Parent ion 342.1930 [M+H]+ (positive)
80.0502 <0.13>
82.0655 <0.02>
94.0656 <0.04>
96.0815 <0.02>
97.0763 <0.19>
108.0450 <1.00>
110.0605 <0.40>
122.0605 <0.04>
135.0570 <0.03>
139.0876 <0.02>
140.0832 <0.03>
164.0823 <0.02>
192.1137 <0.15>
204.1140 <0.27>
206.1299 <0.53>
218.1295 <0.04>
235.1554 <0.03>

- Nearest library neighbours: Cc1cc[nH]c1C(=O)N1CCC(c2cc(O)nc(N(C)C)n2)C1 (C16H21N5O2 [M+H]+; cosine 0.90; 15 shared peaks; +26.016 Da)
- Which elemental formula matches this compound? C18H23N5O2
- Determine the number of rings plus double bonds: 10
- Structural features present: amide; pyrrolidine; pyrimidine
- Identify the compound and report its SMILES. Cc1c[nH]cc1C(=O)N1CCC(c2cc(O)nc(N3CCCC3)n2)C1
- Instrument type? Bruker timsTOF Pro 2
- CE: 60 eV
- CCS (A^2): 179.5
